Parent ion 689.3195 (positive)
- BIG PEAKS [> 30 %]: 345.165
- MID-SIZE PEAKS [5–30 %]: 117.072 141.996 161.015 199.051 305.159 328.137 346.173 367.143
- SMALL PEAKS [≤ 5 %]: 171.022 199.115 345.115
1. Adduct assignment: [2M+H]+
2. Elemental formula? C19H24N2O2S
3. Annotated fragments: 328.137 C19H22NO2S+; 171.022 C6H7N2O2S+; 141.996 C5H4NO2S+
4. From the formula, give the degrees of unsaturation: 9
5. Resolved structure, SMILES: CCC1(CCc2ccccc2)CCCN1C(=O)c1csc(CO)n1
6. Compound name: {4-[2-ethyl-2-(2-phenylethyl)pyrrolidine-1-carbonyl]-1,3-thiazol-2-yl}methanol
7. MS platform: Bruker timsTOF Pro 2
8. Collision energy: 20/40/60 eV combined
9. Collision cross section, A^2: 241.2
